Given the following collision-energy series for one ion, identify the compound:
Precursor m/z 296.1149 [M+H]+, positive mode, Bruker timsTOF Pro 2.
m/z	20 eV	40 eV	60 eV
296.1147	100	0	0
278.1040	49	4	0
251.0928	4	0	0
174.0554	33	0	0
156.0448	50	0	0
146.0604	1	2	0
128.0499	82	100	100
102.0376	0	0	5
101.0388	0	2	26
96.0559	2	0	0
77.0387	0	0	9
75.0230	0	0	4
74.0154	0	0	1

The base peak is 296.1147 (C15H14N5O2+) when the collision energy is low and 128.0499 (C9H6N+) when it is high.
Main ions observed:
278.1040 C15H12N5O+, 156.0448 C10H6NO+, 128.0499 C9H6N+
Which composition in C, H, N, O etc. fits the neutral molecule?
C15H13N5O2
Connectivity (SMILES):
NC(=O)Cn1ccc(NC(=O)c2nccc3ccccc23)n1
